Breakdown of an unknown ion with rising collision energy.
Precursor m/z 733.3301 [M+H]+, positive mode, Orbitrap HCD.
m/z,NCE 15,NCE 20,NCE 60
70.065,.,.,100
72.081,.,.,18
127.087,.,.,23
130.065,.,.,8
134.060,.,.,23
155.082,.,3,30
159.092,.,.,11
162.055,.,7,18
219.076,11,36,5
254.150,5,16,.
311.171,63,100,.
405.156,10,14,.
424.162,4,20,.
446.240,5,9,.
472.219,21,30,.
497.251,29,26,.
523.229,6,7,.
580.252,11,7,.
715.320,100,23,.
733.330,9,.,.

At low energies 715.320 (C36H43N8O8+) dominates the spectrum; 70.065 (C4H8N+) does so at high energies.
Question: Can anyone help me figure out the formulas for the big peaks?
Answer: 715.320 C36H43N8O8+; 580.252 C28H34N7O7+; 159.092 C10H11N2+; 72.081 C4H10N+; 70.065 C4H8N+
Question: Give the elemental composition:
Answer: C36H44N8O9
Question: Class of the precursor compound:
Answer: Amino acids, peptides, and analogues
Question: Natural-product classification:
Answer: Amino acids and Peptides; Oligopeptides; Cyclic peptides
Question: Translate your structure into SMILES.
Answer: C1(C(O)c2ccc(O)cc2)NC(=O)CNC(=O)C(C(C)C)NC(=O)CNC(=O)C2CCCN2C(=O)C(Cc2c[nH]c3ccccc23)NC(=O)CNC1=O
Question: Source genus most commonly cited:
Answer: Aspergillus
